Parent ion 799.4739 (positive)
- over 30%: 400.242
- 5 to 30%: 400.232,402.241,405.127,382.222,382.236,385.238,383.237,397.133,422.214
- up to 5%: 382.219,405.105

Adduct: [2M+H]+
Formula: C23H30FN3O2
Instrument: Bruker timsTOF Pro 2
Collision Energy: 40 eV
Ccs: 283.7
